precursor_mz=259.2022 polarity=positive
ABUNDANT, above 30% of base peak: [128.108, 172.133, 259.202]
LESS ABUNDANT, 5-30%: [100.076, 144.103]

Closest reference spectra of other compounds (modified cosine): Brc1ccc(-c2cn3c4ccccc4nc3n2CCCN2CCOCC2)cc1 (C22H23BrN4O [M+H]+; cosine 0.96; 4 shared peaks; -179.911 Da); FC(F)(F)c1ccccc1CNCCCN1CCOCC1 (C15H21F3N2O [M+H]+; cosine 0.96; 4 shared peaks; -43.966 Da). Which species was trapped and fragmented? [M+H]+. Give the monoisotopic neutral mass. 258.1943. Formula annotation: C13H26N2O3. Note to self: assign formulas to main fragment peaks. 172.133 C9H18NO2+, 128.108 C7H14NO+, 100.076 C5H10NO+. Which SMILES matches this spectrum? COC1CC(CO)N(CCCN2CCOCC2)C1. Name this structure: [(2S,4R)-4-methoxy-1-[3-(morpholin-4-yl)propyl]pyrrolidin-2-yl]methanol. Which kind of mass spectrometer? Bruker timsTOF Pro 2. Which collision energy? 20 eV. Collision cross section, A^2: 155.1.
